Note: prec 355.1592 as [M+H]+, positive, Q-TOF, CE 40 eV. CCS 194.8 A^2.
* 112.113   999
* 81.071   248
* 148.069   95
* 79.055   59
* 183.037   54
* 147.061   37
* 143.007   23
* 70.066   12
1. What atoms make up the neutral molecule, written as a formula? C18H24ClFN2O2
2. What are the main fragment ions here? 183.037 C10H9ClF+; 148.069 C10H9F+; 147.061 C10H8F+; 112.113 C7H14N+; 81.071 C6H9+
3. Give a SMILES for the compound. CN(CC1(O)CCCC1)C(=O)NC1CC(c2ccc(F)c(Cl)c2)C1
